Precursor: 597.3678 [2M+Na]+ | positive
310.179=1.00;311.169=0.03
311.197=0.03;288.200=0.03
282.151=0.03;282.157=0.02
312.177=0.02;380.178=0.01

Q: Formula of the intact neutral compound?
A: C18H25NO2
Q: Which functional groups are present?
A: amide; alcohol; benzene ring
Q: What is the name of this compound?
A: N-(4-hydroxycyclohexyl)-1-(3-methylphenyl)cyclobutane-1-carboxamide
Q: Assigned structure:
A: Cc1cccc(C2(C(=O)NC3CCC(O)CC3)CCC2)c1
Q: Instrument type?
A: Bruker timsTOF Pro 2
Q: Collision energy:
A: 60 eV
Q: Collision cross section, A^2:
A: 252.3
